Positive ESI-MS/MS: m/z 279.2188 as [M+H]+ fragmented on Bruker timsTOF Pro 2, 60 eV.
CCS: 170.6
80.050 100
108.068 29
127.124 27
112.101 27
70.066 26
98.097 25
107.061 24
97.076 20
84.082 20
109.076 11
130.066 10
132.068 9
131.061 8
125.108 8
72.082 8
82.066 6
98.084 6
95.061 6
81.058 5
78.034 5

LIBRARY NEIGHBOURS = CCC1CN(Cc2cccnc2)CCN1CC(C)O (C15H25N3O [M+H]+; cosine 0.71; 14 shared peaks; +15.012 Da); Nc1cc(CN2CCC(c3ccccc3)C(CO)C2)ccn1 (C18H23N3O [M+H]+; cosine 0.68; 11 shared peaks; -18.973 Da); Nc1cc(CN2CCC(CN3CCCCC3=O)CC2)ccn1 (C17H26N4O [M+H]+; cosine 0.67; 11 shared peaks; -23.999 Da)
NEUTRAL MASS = 278.2107
FORMULA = C15H26N4O
RDBE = 5
NAME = 4-{[4-(2-methoxyethyl)-3,5-dimethylpiperazin-1-yl]methyl}pyridin-2-amine
SMILES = COCCN1C(C)CN(Cc2ccnc(N)c2)CC1C
